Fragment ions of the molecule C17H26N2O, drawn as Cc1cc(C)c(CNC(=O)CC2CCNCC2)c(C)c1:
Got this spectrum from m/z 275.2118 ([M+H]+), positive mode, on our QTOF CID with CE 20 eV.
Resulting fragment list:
strong (>30%): 133.102 [C10H13+] 126.092 [C7H12NO+] 275.212 [C17H27N2O+]
medium (5-30%): 117.071 [C9H9+] 188.145 [C13H18N+] 159.118
CCS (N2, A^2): 173.1
